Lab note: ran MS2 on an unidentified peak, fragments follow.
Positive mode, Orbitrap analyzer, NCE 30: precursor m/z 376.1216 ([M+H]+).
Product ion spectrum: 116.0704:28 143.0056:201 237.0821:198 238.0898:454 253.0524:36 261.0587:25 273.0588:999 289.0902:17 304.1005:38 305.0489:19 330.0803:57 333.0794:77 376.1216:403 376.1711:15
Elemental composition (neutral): C19H19ClFN3O2
Tentative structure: CCOC(=O)N(C)Cc1nc2ccccc2n1Cc1c(F)cccc1Cl
